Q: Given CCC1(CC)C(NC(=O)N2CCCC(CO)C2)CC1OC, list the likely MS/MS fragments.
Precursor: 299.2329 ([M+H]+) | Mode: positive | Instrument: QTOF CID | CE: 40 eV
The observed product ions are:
strong (>30%): 81.070 88.039 98.097 116.107
medium (5-30%): 67.054 79.055 109.101 142.087
